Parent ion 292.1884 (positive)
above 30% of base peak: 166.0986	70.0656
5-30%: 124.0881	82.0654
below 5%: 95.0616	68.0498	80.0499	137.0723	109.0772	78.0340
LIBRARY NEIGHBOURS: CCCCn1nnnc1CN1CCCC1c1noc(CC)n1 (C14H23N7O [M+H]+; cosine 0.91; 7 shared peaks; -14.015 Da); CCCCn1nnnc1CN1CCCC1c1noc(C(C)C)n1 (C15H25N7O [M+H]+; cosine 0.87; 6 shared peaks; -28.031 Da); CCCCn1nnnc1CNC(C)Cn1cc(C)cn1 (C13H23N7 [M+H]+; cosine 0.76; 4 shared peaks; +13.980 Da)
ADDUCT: [M+H]+
CANDIDATE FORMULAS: C13H21N7O (+1.3 ppm), C11H26N5O2P (-4.4 ppm), C12H25N3O5 (+5.8 ppm); 12 CHNOPSFCl formulas within 10 ppm
FORMULA: C13H21N7O
FRAGMENTS: 166.0986 C8H12N3O+; 124.0881 C6H10N3+; 95.0616 C5H7N2+; 82.0654 C5H8N+; 70.0656 C4H8N+
SMILES: C(C)CCn1nnnc1CN1CCCC1c1noc(C)n1
INSTRUMENT: Bruker timsTOF Pro 2
COLLISION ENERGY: 40 eV
CCS: 168.6
